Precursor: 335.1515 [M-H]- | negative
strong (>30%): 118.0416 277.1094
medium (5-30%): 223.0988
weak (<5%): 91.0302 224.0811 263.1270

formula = C19H20N4O2
precursor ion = C19H19N4O2-
smiles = c1cc(NC(=O)C(C)OCC=C)ccc1Cc1nnc2ccccn12
instrument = Bruker timsTOF Pro 2
collision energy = 40 eV
ccs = 189.6
